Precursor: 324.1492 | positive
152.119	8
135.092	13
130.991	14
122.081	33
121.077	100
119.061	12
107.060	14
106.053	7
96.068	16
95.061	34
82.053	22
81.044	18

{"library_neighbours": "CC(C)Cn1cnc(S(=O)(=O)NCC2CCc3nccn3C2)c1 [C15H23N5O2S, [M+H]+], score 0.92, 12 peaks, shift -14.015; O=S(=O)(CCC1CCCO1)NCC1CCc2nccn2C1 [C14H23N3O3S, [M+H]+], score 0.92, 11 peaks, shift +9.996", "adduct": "[M+H]+", "neutral_mass": "323.1416", "formula": "C14H21N5O2S", "groups": "sulfonamide, imidazole", "smiles": "CC(C)n1cnc(S(=O)(=O)NCC2CCc3nccn3C2)c1", "instrument": "Bruker timsTOF Pro 2", "collision_energy": "60 eV", "ccs": "175.9"}
